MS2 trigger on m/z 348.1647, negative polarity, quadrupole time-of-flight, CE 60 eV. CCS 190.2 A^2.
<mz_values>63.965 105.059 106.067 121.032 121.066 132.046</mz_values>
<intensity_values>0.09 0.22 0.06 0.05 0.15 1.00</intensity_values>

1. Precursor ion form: [M-H]-
2. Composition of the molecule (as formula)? C19H27NO3S
3. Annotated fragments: 132.046 C8H6NO-, 121.066 C8H9O-, 121.032 C4H9O2S-, 106.067 C7H8N-, 105.059 C7H7N-
4. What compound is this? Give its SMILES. CC(C)(C)S(=O)(=O)Cc1cccc(NC(=O)CC2=CCCCC2)c1
5. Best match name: 2-(cyclohex-1-en-1-yl)-N-{3-[(2-methylpropane-2-sulfonyl)methyl]phenyl}acetamide
